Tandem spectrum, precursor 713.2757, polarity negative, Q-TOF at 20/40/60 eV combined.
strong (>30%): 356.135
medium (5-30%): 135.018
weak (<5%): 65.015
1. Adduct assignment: [2M-H]-
2. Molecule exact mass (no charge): 357.1413
3. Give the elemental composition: C15H18F3N5O2
4. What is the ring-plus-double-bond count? 8
5. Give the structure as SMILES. Cn1nccc1C1OCCCC1CNC(=O)c1cc(C(F)(F)F)n[nH]1
6. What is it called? N-{[(2R,3S)-2-(1-methyl-1H-pyrazol-5-yl)oxan-3-yl]methyl}-3-(trifluoromethyl)-1H-pyrazole-5-carboxamide
